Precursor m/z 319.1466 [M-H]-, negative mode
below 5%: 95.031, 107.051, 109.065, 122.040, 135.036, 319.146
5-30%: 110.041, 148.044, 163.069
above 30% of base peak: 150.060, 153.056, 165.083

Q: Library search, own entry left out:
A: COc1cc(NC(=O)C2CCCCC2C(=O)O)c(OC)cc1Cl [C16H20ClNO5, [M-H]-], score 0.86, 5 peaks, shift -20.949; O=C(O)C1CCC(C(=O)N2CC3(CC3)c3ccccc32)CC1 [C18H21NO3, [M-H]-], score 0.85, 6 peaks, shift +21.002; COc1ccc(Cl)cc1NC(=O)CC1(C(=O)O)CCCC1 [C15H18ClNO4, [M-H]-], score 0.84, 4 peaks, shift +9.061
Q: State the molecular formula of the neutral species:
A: C17H21FN2O3
Q: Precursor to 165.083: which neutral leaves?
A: C8H10O3
Q: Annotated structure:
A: C1(C(=O)N2CCN(C)c3cc(F)ccc32)CCC(C(=O)O)CC1
Q: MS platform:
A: Bruker timsTOF Pro 2
Q: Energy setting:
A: 40 eV
Q: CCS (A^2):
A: 181.2
